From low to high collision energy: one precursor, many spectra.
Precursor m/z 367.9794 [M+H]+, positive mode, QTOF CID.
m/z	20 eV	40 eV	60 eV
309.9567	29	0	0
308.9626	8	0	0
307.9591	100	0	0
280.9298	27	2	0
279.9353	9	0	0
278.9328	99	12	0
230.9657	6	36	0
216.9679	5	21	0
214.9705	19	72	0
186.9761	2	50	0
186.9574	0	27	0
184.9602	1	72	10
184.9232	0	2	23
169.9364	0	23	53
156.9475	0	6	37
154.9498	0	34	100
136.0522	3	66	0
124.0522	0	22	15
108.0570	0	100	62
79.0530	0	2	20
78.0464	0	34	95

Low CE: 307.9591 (C9H11BrNO4S+) most intense. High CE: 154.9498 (C6H4Br+) most intense.
Key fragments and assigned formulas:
307.9591 C9H11BrNO4S+; 278.9328 C8H8BrO4S+; 214.9705 C8H8BrO2+; 186.9761 C7H8BrO+; 184.9602 C7H6BrO+; 169.9364 C6H3BrO+; 154.9498 C6H4Br+; 136.0522 C8H8O2+
Formula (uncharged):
C11H14BrNO6S
What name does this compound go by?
3-(4-bromo-2,5-dimethoxybenzenesulfonamido)propanoic acid
Suggested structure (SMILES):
COc1cc(S(=O)(=O)NCCC(=O)O)c(OC)cc1Br
